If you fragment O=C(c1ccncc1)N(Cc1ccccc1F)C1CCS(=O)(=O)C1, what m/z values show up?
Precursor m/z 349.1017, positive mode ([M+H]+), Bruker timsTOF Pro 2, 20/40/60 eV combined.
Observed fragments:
{349.1024, 999}
{109.0457, 493}
{94.0658, 153}
{80.0498, 147}
{79.0419, 118}
{231.0937, 87}
{93.0581, 85}
{148.0637, 85}
CCS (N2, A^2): 180.5
